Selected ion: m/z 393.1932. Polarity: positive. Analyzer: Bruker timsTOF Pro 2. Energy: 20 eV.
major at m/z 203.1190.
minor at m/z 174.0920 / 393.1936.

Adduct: [M+H]+
Formula: C22H24N4O3
Fragments: 203.1190 C12H15N2O+
Rdbe: 13
Smiles: CCOc1ccc(-c2noc(CN3CCc4c(cccc4NC(C)=O)C3)n2)cc1
Name: N-(2-{[3-(4-ethoxyphenyl)-1,2,4-oxadiazol-5-yl]methyl}-1,2,3,4-tetrahydroisoquinolin-5-yl)acetamide
